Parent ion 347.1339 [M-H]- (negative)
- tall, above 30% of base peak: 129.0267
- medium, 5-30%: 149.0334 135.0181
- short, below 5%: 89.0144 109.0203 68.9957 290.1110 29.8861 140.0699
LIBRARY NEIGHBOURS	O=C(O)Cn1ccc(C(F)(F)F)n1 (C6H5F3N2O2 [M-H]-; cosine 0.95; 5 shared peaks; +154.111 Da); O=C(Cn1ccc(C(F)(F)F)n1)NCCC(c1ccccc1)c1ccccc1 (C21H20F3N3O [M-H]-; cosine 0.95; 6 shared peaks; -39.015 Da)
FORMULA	C14H19F3N4O3
FRAGMENTS	149.0334 C5H4F3N2-; 135.0181 C4H2F3N2-; 129.0267 C5H3F2N2-
SMILES	CNC(=O)C1(COC)CCCN1C(=O)Cn1ccc(C(F)(F)F)n1
INSTRUMENT	Bruker timsTOF Pro 2
COLLISION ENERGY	20/40/60 eV combined
CCS	184.8
